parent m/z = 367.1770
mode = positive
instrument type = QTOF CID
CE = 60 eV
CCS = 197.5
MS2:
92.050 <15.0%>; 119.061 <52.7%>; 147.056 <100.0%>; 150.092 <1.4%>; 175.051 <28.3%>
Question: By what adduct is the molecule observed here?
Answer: [M+H]+
Question: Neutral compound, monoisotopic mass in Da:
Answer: 366.1692
Question: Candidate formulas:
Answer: C20H22N4O3 (+1.5 ppm), C16H27FO8 (+2.0 ppm), C18H29F3S2 (+9.4 ppm); 66 CHNOPSFCl formulas within 10 ppm
Question: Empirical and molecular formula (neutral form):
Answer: C20H22N4O3
Question: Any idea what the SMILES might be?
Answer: COc1cccc(N2CCN(C(=O)c3ccc4[nH]c(=O)n(C)c4c3)CC2)c1
Question: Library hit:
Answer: 6-[4-(3-methoxyphenyl)piperazine-1-carbonyl]-1-methyl-2,3-dihydro-1H-1,3-benzodiazol-2-one
